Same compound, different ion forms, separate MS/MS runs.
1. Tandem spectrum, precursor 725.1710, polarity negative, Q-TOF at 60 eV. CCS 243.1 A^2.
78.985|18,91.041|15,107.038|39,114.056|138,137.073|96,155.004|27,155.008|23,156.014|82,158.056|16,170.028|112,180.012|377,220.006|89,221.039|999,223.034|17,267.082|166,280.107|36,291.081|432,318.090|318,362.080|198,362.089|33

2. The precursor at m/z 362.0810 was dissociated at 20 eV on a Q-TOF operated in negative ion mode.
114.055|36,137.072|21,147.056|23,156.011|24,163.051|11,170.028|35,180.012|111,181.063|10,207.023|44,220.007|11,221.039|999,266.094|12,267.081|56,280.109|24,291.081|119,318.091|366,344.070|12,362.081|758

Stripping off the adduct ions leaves 363.0891 from 725.1710 as [2M-H]-, 363.0883 from 362.0810 as [M-H]-.
1. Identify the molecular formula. C16H17N3O5S
2. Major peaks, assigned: from the [2M-H]- precursor, 291.081 C14H15N2O3S-; 221.039 C10H9N2O2S-; 114.056 C5H8NO2-
3. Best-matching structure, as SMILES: C1CCN(C(=O)c2cnn(-c3ccccc3S(C)(=O)=O)c2)C1C(=O)O
4. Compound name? (2R)-1-[1-(2-methanesulfonylphenyl)-1H-pyrazole-4-carbonyl]pyrrolidine-2-carboxylic acid
